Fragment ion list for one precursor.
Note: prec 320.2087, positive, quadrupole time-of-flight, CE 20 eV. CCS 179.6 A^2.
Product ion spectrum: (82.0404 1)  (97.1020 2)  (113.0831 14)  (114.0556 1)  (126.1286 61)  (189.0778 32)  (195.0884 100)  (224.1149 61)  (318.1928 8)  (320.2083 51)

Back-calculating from [M+H]+, 320.2087 - 1.0073 yields a neutral mass of 319.2014 Da.
Mass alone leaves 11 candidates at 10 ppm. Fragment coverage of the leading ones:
C16H25N5O2 +1.9 ppm, 100%
C14H30N3O3P -3.3 ppm, 100%
C15H30ClN3O2 -3.9 ppm, 100%
C11H26ClN9 +4.6 ppm, 99%
C15H29NO6 +6.1 ppm, 100%
Fragment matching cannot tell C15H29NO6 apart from C16H25N5O2; the correct formula is C16H25N5O2 (+1.9 ppm, RDBE 7).
Subformula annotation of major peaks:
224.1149 C9H14N5O2+, loss of C7H12
195.0884 C8H11N4O2+, loss of C8H15N
189.0778 C9H9N4O+, loss of C7H17NO
126.1286 C8H16N+, loss of C8H10N4O2
113.0831 C4H9N4+, loss of C12H17NO2
Fragment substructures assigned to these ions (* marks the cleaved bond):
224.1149 *N1CC(C(=O)N(C)Cc2nnc[nH]2)CC1=O
195.0884 *C(=O)CC(*)C(=O)N(C)Cc1nnc[nH]1
126.1286 *CN(*)C1CCC(C)CC1
113.0831 *N(C)Cc1nnc[nH]1
All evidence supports C16H25N5O2 with the connectivity CC1CCC(N2CC(C(=O)N(C)Cc3nnc[nH]3)CC2=O)CC1.
